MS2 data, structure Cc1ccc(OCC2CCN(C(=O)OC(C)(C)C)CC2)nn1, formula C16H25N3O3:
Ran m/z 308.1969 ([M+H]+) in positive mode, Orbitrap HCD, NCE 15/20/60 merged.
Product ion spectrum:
peak_mz = { 56.0493, 57.0697, 69.0696, 98.0963, 111.0551, 142.0864 };
rel = { 0.03, 0.02, 0.02, 1.00, 0.25, 0.46 };
ann = ["C3H6N+", "C4H9+", "C5H9+", "C6H12N+", "C5H7N2O+", "C7H12NO2+"]
